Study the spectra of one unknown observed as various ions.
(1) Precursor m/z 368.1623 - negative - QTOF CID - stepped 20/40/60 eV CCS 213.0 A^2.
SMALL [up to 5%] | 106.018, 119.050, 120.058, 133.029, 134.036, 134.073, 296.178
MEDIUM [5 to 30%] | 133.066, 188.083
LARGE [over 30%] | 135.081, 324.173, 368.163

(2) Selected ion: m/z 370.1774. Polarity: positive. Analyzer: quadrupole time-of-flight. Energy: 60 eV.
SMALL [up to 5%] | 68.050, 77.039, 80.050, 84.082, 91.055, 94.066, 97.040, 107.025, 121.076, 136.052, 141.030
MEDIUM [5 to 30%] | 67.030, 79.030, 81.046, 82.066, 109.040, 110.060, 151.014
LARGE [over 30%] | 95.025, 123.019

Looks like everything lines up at 369.1696 from 368.1623 as [M-H]-; 369.1701 from 370.1774 as [M+H]+ neutral.
Question: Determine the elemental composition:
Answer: C20H23N3O4
Question: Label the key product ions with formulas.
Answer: from the [M+H]+ precursor, 123.019 C5H3N2O2+; 110.060 C6H8NO+; 109.040 C5H5N2O+; 95.025 C4H3N2O+; 79.030 C4H3N2+
Question: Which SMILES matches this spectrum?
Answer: CC(C)c1ccc(OC2CCN(C(=O)c3cnc(C(=O)O)cn3)CC2)cc1
